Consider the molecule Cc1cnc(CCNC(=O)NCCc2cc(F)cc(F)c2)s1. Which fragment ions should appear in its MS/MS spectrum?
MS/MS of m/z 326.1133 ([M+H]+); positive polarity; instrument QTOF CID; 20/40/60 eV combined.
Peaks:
+++, above 30% of base peak	126.038 169.044
++, 5-30%	73.011 113.030 114.037 143.064
+, below 5%	128.034 141.051 171.040 326.115
